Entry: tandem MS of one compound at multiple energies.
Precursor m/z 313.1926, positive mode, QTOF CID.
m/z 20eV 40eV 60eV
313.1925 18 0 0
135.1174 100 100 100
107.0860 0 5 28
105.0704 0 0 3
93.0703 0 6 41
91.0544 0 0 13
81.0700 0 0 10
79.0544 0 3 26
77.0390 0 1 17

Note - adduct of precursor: [M+NH4]+. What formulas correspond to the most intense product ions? 107.0860 C8H11+; 93.0703 C7H9+; 91.0544 C7H7+; 81.0700 C6H9+; 79.0544 C6H7+; 77.0390 C6H5+. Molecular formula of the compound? C16H22FNO3. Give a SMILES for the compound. C1(CO)CC(F)CN1C(=O)CCCOc1ccc(C)cc1.
